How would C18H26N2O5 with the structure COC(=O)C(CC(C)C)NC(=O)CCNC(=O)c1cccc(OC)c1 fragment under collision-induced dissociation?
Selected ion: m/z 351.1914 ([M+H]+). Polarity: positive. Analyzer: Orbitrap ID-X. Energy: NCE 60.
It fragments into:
69.0695 21
86.0959 71
95.0487 33
107.0487 39
121.0643 42
125.0592 134
135.0435 999
